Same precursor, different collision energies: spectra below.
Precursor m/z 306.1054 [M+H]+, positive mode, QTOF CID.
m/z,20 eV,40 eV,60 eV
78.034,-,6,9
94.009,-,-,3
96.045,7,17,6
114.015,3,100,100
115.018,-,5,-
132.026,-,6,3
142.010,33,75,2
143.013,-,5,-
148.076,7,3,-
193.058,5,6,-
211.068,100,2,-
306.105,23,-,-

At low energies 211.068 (C10H9F2N2O+) dominates the spectrum; 114.015 (C5H2F2N+) does so at high energies.
FRAGMENTS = 211.068 C10H9F2N2O+, 142.010 C6H2F2NO+, 114.015 C5H2F2N+, 96.045 C5H6NO+
FORMULA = C15H13F2N3O2
SMILES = O=C(c1ncc(F)cc1F)N1CCC(Oc2ccccn2)C1
